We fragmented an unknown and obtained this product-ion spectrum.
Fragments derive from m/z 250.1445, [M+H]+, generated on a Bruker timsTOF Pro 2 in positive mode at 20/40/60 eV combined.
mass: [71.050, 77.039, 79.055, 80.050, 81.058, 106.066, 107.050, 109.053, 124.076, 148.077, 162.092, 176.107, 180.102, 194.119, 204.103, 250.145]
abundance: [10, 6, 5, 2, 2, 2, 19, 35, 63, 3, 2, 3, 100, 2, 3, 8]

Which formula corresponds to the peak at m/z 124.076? C7H10NO+. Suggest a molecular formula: C14H19NO3. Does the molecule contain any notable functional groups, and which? amide, benzene ring. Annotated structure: C1CC(Oc2cc(NC(=O)CC)ccc2C)CO1.
